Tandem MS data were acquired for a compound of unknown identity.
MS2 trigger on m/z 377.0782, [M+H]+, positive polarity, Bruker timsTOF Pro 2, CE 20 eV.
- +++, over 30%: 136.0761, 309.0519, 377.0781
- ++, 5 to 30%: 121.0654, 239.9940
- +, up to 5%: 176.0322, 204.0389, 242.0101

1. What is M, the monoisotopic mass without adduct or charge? 376.0705
2. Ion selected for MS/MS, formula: C15H16F3N2O4S+
3. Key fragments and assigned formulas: 309.0519 C11H12F3N2O3S+, 239.9940 C7H5F3NO3S+, 136.0761 C8H10NO+, 121.0654 C8H9O+
4. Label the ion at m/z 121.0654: C8H9O+
5. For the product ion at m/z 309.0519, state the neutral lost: C4H4O
6. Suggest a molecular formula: C15H15F3N2O4S
7. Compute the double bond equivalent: 8
8. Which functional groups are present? sulfonamide; pyridine; pyrrolidine; furan; trifluoromethyl
9. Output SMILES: O=S(=O)(c1ccc(OCC(F)(F)F)nc1)N1CCCC1c1ccco1
